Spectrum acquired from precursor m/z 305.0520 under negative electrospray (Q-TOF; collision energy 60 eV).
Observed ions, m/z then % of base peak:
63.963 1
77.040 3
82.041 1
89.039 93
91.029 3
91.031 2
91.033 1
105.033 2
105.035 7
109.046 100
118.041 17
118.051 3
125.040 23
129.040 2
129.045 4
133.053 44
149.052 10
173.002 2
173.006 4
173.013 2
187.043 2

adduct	[M-H]-
neutral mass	306.0587
fragments	118.041 C6H4N3-; 109.046 C7H6F-; 89.039 C7H5-
formula	C13H11FN4O2S
rdbe	10
groups	aniline nitrogen; sulfonamide; benzene ring; pyridine; aryl fluoride
smiles	Cc1cc(F)cc(S(=O)(=O)Nc2nc3ccccn3n2)c1
